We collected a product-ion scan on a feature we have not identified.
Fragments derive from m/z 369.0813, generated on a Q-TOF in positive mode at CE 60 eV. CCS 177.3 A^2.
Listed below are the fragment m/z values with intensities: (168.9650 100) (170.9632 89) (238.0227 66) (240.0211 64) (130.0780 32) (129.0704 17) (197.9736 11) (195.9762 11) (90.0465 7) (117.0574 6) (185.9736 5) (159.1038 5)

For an [M+H]+ ion, the uncharged species has mass 369.0813 - 1.0073 = 368.0740 Da.
Elemental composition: C16H21BrN2O3, +1.3 ppm, RDBE 7.
MS2 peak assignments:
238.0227 C11H13BrN+, loss of C5H9NO3
195.9762 C8H7BrN+, loss of C8H15NO3
168.9650 C7H6Br+, loss of C9H16N2O3
Bond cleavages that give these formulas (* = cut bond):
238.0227 *C(c1cccc(Br)c1)N1CCCC1
168.9650 *C(*)c1cccc(Br)c1
The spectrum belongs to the C16H21BrN2O3 compound CC(C(=O)O)N(C)C(=O)C(c1cccc(Br)c1)N1CCCC1.
